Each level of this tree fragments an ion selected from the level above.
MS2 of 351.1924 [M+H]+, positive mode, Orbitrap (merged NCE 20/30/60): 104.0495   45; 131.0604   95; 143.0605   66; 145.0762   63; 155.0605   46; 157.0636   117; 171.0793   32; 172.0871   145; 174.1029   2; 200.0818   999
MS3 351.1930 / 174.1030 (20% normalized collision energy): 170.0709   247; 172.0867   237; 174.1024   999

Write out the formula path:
C19H23N6O+, minus C9H11N3O gives C10H12N3+
{"formula": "C19H22N6O", "smiles": "Cn1ccc(Nc2ccc(C(=O)N3CCC(c4ncc[nH]4)CC3)cc2)n1"}
